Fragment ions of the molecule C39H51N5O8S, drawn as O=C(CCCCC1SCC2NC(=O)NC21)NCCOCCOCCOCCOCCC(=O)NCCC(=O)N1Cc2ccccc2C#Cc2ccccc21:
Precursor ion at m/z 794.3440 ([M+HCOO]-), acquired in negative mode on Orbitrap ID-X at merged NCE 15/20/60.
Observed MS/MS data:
Abundant	418.2001
Less abundant	204.0808,372.2122,489.2372,677.2988,748.3364
